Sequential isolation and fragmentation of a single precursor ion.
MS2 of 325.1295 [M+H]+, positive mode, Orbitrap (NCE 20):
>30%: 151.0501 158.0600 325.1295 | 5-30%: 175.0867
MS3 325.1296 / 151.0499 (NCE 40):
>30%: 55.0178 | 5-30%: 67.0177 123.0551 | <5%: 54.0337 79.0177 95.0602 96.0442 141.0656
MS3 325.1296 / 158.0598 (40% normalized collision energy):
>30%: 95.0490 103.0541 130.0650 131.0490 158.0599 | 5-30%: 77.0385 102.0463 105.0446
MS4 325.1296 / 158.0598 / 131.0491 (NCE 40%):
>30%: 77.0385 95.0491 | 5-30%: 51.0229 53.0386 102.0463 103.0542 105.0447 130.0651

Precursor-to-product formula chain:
C17H17N4O3+, minus C10H10N2O gives C7H7N2O2+
C17H17N4O3+, minus C7H9N3O2 gives C10H8NO+, minus CHN gives C9H7O+
1. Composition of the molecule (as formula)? C17H16N4O3
2. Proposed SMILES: C(NC(=O)Cn1cnc(C)cc1=O)c1ccc(-c2ccoc2)nc1
